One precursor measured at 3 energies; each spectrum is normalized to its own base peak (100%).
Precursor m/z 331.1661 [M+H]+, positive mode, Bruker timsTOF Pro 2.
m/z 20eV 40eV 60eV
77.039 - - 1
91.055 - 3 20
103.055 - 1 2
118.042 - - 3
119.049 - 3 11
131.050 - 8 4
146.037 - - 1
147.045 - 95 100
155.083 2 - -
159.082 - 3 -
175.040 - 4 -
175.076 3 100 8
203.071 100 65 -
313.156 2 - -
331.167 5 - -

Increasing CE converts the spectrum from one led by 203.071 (C12H11O3+) to one led by 147.045 (C9H7O2+).
Question: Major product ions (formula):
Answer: 203.071 C12H11O3+; 175.076 C11H11O2+; 147.045 C9H7O2+; 119.049 C8H7O+; 91.055 C7H7+
Question: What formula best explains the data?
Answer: C18H22N2O4
Question: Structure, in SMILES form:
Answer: CCOc1ccc2c(c1)C=C(C(=O)NC1CCCCNC1=O)CO2
